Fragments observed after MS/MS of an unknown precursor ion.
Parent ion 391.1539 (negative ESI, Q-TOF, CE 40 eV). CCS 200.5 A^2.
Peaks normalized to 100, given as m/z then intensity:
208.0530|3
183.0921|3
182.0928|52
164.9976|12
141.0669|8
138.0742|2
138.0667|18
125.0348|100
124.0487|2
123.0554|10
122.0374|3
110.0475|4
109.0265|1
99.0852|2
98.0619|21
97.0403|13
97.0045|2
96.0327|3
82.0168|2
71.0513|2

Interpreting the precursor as [M-H]- gives M = 391.1539 + 1.0073, i.e. 392.1612 Da.
Entry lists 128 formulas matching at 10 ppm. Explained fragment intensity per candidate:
C18H25N4O4P -0.4 ppm, 91%
C19H25ClN4O3 -0.9 ppm, 91%
C17H21FN6O4 +0.9 ppm, 91%
Tie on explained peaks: C19H25ClN4O3 vs C18H25N4O4P. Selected C19H25ClN4O3 at -0.9 ppm, RDBE 9.
Product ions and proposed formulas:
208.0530 C11H11ClNO-, loss of C8H13N3O2
182.0928 C8H12N3O2-, loss of C11H12ClNO
141.0669 C6H9N2O2-, loss of C13H15ClN2O
138.0667 C6H8N3O-, loss of C13H16ClNO2
125.0348 C5H5N2O2-, loss of C14H19ClN2O
123.0554 C6H7N2O-, loss of C13H17ClN2O2
97.0403 C4H5N2O-, loss of C15H19ClN2O2
Fragments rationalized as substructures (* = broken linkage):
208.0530 *C(=O)NC(c1ccccc1Cl)C(C)C
182.0928 *N1CC(C)OC(c2nc(C)no2)C1
125.0348 *CC(O*)c1nc(C)no1
97.0403 *C(*)c1nc(C)no1
Output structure Cc1noc(C2CN(C(=O)NC(c3ccccc3Cl)C(C)C)CC(C)O2)n1, formula C19H25ClN4O3.
